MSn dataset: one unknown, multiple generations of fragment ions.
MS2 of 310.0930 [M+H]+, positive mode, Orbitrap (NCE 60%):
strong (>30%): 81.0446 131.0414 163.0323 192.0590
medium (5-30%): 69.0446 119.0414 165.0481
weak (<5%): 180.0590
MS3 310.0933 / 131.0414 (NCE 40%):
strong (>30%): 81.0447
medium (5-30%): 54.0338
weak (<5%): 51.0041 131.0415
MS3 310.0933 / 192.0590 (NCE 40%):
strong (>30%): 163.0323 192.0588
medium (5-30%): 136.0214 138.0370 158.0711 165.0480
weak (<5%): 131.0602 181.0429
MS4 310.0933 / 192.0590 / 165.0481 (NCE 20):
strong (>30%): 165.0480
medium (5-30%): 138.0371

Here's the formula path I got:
C13H14F2N5S+, minus C8H9N3S gives C5H5F2N2+
C13H14F2N5S+, minus C4H4F2N2 gives C9H10N3S+, minus CHN gives C8H9N2S+
{"formula": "C13H13F2N5S", "smiles": "c1(NCc2nccn2C(F)F)ncnc2sc(C)c(C)c12"}
